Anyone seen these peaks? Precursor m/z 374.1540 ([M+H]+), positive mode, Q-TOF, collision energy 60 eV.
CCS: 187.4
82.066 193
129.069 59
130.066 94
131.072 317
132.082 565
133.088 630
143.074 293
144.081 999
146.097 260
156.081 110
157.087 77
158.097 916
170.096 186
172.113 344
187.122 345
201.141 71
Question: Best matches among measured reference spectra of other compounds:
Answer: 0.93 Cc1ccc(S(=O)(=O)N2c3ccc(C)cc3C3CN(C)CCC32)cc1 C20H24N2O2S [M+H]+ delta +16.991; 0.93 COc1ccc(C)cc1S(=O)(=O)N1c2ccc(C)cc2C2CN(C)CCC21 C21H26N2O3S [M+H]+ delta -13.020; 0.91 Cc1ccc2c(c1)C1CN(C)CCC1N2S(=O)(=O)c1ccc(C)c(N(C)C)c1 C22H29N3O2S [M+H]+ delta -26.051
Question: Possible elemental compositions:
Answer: C19H20F5NO (+0.6 ppm), C14H18F3N7O2 (-1.8 ppm), C19H23N3O3S (+1.9 ppm), C19H23F4NS (-5.4 ppm); 87 CHNOPSFCl formulas within 10 ppm
Question: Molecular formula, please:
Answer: C19H23N3O3S
Question: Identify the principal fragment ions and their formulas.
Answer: 158.097 C11H12N+; 144.081 C10H10N+; 132.082 C9H10N+
Question: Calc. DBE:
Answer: 10
Question: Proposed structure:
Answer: c1c(C)ccc2c1C1CN(C)CCC1N2S(=O)(=O)c1ccc(OC)nc1
